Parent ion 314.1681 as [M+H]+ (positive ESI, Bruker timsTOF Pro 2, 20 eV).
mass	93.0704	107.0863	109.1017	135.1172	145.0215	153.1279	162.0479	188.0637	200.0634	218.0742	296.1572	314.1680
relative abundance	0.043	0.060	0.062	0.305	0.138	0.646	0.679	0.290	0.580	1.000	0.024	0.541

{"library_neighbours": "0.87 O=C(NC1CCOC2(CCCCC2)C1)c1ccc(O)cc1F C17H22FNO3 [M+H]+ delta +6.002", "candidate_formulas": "C18H23N3S (-1.4 ppm), C15H21F2N3O2 (+2.0 ppm), C13H26F2NO3P (-3.2 ppm), C12H25F2N3O2S (-8.7 ppm); 26 CHNOPSFCl formulas within 10 ppm", "formula": "C15H21F2N3O2", "smiles": "O=C(NC1CCOC2(CCCCC2)C1)c1cc(C(F)F)[nH]n1"}
